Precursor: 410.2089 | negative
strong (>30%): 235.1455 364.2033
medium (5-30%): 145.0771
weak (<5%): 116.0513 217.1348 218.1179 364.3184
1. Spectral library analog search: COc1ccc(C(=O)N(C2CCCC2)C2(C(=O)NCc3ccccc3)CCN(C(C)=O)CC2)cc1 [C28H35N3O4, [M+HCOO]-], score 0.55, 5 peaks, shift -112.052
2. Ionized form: [M+HCOO]-
3. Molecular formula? C22H27N3O2
4. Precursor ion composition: C23H28N3O4-
5. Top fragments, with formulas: 364.2033 C22H26N3O2-, 235.1455 C13H19N2O2-, 145.0771 C9H9N2-
6. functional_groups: amide; benzene ring; indole
7. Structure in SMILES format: O=C(CNC(=O)C12CC3CC(CC(C3)C1)C2)NCc1cc2ccccc2[nH]1
8. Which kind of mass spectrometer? Bruker timsTOF Pro 2
9. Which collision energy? 20/40/60 eV combined
10. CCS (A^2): 197.7
